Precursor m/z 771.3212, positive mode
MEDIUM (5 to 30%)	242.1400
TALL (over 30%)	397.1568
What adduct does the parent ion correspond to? [2M+Na]+. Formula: C20H26N2O3S. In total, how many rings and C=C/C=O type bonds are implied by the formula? 9. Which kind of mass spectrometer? Bruker timsTOF Pro 2. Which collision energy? 40 eV. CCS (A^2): 281.3.
